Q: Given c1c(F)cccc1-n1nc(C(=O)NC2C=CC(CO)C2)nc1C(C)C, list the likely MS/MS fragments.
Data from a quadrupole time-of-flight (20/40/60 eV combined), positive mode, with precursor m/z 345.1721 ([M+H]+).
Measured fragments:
strong (>30%): 232.0888 249.1156
medium (5-30%): 77.0390 79.0546 95.0299 107.0301 108.0252 135.0363
weak (<5%): 83.0294 163.0311 250.0994 345.1726
